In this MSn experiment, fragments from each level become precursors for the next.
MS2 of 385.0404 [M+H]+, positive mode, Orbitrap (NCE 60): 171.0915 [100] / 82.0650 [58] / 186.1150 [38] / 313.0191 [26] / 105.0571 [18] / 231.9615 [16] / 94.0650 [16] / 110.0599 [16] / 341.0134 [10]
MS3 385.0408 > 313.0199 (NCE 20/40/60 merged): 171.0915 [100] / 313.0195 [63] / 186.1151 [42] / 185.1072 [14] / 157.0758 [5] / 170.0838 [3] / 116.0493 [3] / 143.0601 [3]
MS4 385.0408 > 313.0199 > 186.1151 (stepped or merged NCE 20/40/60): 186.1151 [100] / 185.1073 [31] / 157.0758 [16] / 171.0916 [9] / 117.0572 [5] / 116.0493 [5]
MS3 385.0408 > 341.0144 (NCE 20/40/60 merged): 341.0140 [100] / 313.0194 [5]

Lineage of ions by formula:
C15H18IN2O2+ -(C3H4O2)-> C12H14IN2+ -(I)-> C12H14N2+
C15H18IN2O2+ -(C2H4O)-> C13H14IN2O+
So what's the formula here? C15H17IN2O2. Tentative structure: Ic1ccc(N2CCC=C(N3CCOCC3)C2=O)cc1.
